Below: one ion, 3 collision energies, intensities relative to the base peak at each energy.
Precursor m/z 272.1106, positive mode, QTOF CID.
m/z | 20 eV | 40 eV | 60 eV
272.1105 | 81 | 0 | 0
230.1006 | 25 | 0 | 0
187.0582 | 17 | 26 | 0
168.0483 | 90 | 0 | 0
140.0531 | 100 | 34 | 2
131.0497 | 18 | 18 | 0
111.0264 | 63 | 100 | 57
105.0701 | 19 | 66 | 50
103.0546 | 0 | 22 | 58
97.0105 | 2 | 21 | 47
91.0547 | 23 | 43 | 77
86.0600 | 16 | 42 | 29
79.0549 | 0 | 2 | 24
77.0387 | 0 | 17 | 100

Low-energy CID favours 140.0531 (C7H10NS+), whereas high-energy CID favours 77.0387 (C6H5+).
- State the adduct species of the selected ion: [M+H-NH3]+
- Which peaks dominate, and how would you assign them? 230.1006 C14H16NS+, 168.0483 C8H10NOS+, 140.0531 C7H10NS+, 131.0497 C9H7O+, 111.0264 C6H7S+, 105.0701 C8H9+, 103.0546 C8H7+, 97.0105 C5H5S+
- Empirical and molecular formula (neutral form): C16H20N2OS
- Propose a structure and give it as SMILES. CN(CCc1cccs1)C(=O)CC(N)c1ccccc1
- Name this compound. 3-amino-N-methyl-3-phenyl-N-[2-(thiophen-2-yl)ethyl]propanamide
